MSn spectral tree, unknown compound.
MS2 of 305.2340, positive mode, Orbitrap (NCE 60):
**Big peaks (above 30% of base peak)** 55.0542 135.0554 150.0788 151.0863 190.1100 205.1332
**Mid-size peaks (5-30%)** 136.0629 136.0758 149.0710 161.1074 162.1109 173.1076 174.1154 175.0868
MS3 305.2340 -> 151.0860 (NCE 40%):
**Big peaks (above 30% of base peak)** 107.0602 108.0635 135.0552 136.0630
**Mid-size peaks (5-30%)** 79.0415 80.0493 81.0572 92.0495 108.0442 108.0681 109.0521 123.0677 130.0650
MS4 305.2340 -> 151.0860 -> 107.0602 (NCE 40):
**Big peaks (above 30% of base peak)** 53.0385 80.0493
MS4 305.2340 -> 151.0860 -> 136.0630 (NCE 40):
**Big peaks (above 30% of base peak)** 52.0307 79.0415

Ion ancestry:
C17H29N4O+ -(C9H18N2)-> C8H11N2O+ -(C2H4O)-> C6H7N2+
C17H29N4O+ -(C9H18N2)-> C8H11N2O+ -(CH3)-> C7H8N2O+
Which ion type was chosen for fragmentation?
[M+H]+
Neutral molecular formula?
C17H28N4O
Structure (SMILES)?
COc1cc(N2CCC(N3CCN(C)CC3)CC2)ccc1N
